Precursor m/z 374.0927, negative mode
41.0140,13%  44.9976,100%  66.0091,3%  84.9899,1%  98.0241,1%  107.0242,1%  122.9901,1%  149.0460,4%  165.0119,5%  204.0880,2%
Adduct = [M+HCOO]-
Neutral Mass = 329.0946
Formula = C15H15N5O2S
Precursor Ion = C16H16N5O4S-
Smiles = Cc1cc(OC2CN(C(=O)Cc3ccsc3)C2)n2ncnc2n1
Instrument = Orbitrap ID-X
Collision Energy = NCE 60%
